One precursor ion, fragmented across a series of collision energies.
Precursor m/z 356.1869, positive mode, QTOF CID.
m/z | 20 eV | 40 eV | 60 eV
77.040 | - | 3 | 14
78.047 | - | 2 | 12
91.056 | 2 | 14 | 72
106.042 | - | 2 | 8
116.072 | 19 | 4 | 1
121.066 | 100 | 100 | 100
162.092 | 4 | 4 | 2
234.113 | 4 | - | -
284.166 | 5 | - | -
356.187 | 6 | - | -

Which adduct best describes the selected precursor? [M+H]+
Annotated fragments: 121.066 C8H9O+, 116.072 C5H10NO2+, 91.056 C7H7+, 78.047 C6H6+, 77.040 C6H5+
Elemental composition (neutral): C21H25NO4
Enter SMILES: COc1cccc(COC(C)C(=O)N2CCOc3ccc(C)cc3C2)c1
Best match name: 2-[(3-methoxyphenyl)methoxy]-1-(7-methyl-2,3,4,5-tetrahydro-1,4-benzoxazepin-4-yl)propan-1-one
